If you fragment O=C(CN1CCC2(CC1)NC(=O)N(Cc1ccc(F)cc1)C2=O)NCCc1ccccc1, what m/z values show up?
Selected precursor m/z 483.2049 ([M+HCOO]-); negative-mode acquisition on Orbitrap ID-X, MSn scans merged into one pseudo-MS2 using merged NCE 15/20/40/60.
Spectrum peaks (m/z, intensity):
437.199 ... 100 "C24H26FN4O3-" / 41.998 ... 59 "CNO-" / 288.115 ... 37 "C15H15FN3O2-" / 290.131 ... 27 "C15H17FN3O2-" / 333.136 ... 26 "C16H18FN4O3-" / 231.093 ... 10 / 58.030 ... 9 "C2H4NO-" / 91.055 ... 8 "C7H7-"
